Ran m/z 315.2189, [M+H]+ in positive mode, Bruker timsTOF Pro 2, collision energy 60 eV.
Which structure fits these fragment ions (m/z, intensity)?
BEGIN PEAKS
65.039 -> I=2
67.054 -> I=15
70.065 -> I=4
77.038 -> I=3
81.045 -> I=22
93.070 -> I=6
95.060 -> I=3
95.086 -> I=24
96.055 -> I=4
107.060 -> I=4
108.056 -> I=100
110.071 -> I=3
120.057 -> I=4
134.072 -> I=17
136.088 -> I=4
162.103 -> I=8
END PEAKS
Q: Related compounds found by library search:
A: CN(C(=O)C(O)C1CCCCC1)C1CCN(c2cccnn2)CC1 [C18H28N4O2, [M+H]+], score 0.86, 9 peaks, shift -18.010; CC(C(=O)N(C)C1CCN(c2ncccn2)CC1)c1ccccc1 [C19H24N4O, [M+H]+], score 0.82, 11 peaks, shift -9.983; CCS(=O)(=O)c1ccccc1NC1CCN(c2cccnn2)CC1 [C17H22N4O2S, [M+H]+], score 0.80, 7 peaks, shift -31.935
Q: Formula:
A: C18H26N4O
Q: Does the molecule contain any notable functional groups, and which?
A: amide; piperidine
Q: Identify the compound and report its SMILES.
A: CC1CC=CCC1C(=O)N(C)C1CCN(c2cccnn2)CC1
